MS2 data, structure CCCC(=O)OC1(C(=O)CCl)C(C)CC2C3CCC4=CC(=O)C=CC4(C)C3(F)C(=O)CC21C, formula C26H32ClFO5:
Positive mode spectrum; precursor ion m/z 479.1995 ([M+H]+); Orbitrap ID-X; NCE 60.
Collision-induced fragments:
71.0487 (285), 76.9784 (364), 91.0537 (329), 93.0695 (260), 105.0694 (222), 107.0849 (332), 119.0852 (256), 121.0644 (556), 131.0850 (335), 145.0643 (356), 147.0799 (626), 159.0800 (999), 171.0802 (391), 173.0960 (286), 209.0958 (239), 246.1037 (326), 251.1425 (882), 261.1266 (586), 266.1658 (382), 279.1376 (223)
